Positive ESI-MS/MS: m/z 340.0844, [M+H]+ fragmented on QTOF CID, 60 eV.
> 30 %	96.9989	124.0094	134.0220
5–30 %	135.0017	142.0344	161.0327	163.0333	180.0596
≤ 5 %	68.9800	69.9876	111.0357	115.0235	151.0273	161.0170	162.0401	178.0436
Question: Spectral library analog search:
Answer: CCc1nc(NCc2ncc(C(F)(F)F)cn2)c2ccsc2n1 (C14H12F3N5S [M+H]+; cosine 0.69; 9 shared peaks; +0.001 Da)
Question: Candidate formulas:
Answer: C8H12ClF2N9O2 (+0.2 ppm), C14H12F3N5S (+1.7 ppm), C11H19ClFN5S2 (+5.0 ppm); 86 CHNOPSFCl formulas within 10 ppm
Question: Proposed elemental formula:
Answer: C14H12F3N5S
Question: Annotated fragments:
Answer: 180.0596 C8H10N3S+; 178.0436 C8H8N3S+; 163.0333 C8H7N2S+; 162.0401 C6H5F3N2+; 161.0327 C6H4F3N2+; 135.0017 C6H3N2S+
Question: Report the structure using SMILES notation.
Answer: CCc1nc(NCc2cnc(C(F)(F)F)nc2)c2ccsc2n1
